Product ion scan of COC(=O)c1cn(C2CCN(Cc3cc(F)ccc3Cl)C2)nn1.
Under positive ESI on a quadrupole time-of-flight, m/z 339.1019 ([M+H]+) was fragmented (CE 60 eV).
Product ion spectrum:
over 30%: [143.0064]
5 to 30%: [108.0372; 107.0295]
up to 5%: [116.9907; 83.0294]
